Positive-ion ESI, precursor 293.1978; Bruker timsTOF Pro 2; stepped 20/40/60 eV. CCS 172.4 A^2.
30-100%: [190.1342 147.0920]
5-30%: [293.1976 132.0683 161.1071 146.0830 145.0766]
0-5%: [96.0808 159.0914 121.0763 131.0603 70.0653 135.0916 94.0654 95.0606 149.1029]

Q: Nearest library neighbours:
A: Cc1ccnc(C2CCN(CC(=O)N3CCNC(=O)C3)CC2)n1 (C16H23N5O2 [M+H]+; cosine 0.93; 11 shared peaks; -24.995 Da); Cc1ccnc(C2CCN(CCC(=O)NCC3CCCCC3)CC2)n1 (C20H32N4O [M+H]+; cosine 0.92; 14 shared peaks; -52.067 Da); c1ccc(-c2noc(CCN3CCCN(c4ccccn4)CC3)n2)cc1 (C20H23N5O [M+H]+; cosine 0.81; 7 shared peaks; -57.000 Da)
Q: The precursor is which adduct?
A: [M+H]+
Q: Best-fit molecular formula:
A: C15H24N4O2
Q: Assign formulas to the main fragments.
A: 190.1342 C11H16N3+; 161.1071 C10H13N2+; 159.0914 C10H11N2+; 147.0920 C9H11N2+; 146.0830 C9H10N2+; 145.0766 C9H9N2+; 132.0683 C8H8N2+; 96.0808 C6H10N+
Q: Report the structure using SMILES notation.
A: C(CC(=O)N(C)OC)N1CCC(c2nccc(C)n2)CC1
